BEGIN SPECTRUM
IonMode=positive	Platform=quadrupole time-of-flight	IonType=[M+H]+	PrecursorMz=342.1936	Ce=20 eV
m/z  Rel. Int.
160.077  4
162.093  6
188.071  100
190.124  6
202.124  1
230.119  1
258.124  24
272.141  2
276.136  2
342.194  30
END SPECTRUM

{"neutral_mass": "341.1852", "precursor_ion": "C18H24N5O2+", "fragments": "258.124 C14H16N3O2+", "formula": "C18H23N5O2", "rdbe": "10", "groups": "amide; nitrile; benzene ring", "smiles": "CCc1c(C(=O)NCC(C)C#N)nnn1-c1ccc(OC(C)C)cc1"}
